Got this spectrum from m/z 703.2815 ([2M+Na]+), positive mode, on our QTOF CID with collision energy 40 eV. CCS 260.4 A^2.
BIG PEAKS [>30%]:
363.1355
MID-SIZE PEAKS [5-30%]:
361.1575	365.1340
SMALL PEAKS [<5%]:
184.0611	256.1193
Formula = C16H24N2O4S
Groups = amide, alcohol, aniline nitrogen, sulfonamide, benzene ring
Smiles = CCCS(=O)(=O)Nc1ccccc1C(=O)NC1CC(O)C1(C)C
